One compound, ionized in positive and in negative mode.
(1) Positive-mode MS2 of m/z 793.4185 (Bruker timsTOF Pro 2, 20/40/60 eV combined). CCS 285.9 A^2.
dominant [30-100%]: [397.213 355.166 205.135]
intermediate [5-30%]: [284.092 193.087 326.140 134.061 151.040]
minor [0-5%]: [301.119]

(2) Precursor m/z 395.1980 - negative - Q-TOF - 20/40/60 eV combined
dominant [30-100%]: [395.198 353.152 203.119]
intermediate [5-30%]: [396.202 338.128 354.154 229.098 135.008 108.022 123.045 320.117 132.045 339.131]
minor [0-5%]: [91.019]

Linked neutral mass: 396.2056 from 793.4185 as [2M+H]+; 396.2053 from 395.1980 as [M-H]-
Question: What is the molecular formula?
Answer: C23H28N2O4
Question: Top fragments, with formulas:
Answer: from the [M-H]- precursor, 353.152 C20H21N2O4-, 338.128 C19H18N2O4-, 229.098 C13H13N2O2-, 203.119 C12H15N2O-, 123.045 C7H7O2-
Question: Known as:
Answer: N-{5-[(cyclopropylmethyl)carbamoyl]-2-methylphenyl}-4-methoxy-2-(propan-2-yloxy)benzamide
Question: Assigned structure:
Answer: O=C(NCC1CC1)c1ccc(C)c(NC(=O)c2ccc(OC)cc2OC(C)C)c1
